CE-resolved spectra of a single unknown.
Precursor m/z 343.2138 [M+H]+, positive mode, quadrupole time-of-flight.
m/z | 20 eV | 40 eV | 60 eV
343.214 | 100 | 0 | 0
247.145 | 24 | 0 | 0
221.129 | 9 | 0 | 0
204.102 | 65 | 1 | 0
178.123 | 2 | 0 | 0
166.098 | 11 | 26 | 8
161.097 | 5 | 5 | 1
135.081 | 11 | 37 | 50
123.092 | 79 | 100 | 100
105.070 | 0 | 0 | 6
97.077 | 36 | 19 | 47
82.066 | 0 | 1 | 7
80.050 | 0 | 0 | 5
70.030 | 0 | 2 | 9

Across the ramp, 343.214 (C19H27N4O2+) is the base peak at the low end and 123.092 (C7H11N2+) at the high end.
{"fragments": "247.145 C14H19N2O2+, 204.102 C12H14NO2+, 166.098 C8H12N3O+, 135.081 C9H11O+, 123.092 C7H11N2+, 97.077 C5H9N2+", "formula": "C19H26N4O2", "smiles": "COc1ccc2c(c1)CCCN(C(=O)NC(C)c1cnn(C)c1C)C2"}
